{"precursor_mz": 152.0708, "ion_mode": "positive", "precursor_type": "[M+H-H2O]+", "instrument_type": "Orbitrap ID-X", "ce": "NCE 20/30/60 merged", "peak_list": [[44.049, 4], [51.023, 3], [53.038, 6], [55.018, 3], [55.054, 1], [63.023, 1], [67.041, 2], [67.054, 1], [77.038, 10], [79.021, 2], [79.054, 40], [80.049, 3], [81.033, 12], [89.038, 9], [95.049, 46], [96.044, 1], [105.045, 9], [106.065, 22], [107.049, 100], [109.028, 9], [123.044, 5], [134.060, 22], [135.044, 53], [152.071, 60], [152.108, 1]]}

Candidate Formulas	C8H11NO3 (+1.2 ppm), C6H13F2NS (+2.4 ppm)
Formula	C8H11NO3
Fragments	135.044 C8H7O2+; 107.049 C7H7O+; 95.049 C6H7O+
Np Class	Alkaloids / Tyrosine alkaloids
Smiles	NCC(O)c1ccc(O)c(O)c1
Name	norepinephrine
Reported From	Vicia faba, Portulaca oleracea, among others
